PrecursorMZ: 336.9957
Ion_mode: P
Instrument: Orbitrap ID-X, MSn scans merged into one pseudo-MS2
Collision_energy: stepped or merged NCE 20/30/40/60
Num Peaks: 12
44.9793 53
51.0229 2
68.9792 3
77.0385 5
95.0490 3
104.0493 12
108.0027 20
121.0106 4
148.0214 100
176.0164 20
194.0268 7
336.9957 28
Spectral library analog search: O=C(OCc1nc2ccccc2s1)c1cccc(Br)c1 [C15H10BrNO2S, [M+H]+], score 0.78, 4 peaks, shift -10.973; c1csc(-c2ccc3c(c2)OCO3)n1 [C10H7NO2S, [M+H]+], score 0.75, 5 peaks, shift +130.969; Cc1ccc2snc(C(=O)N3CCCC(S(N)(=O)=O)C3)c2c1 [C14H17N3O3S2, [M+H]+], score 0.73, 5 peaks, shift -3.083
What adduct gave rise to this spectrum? [M+H]+
Top-ranked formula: C15H10Cl2N2OS
Anyone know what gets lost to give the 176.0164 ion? C6H5Cl2N
Write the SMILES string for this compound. O=C(Cc1nc2ccccc2s1)Nc1c(Cl)cccc1Cl
